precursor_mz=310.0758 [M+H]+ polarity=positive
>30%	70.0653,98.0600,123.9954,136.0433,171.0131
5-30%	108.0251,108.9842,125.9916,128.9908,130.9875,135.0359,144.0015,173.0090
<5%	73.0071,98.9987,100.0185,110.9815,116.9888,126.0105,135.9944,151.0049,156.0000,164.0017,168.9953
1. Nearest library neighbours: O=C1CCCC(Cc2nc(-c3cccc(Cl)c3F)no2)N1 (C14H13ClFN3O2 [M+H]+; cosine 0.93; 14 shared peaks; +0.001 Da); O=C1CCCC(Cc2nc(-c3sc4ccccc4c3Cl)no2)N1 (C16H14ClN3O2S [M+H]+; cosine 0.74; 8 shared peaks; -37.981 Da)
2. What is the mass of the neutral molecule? 309.0680
3. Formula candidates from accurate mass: C14H13ClFN3O2 (+1.6 ppm), C17H12ClN3O (+5.3 ppm), C8H13F5N3O2P (+6.4 ppm), C10H19Cl2F2NO3 (-8.0 ppm); 59 CHNOPSFCl formulas within 10 ppm
4. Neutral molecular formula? C14H13ClFN3O2
5. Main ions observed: 171.0131 C7H5ClFN2+; 98.0600 C5H8NO+; 70.0653 C4H8N+
6. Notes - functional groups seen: lactam; benzene ring; aryl fluoride; aryl chloride
7. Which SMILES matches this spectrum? C1CCC(=O)NC1Cc1nc(-c2ccc(Cl)cc2F)no1
8. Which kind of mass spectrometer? Bruker timsTOF Pro 2
9. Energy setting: 60 eV
10. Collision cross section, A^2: 169.8
